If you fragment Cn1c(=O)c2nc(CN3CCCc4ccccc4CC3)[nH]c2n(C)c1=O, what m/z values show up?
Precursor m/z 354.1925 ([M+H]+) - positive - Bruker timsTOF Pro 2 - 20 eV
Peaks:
abundant (over 30%):
162.1283 [C11H16N+], 174.1281 [C12H16N+], 193.0724 [C8H9N4O2+], 354.1928 [C19H24N5O2+]
CCS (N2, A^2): 185.7
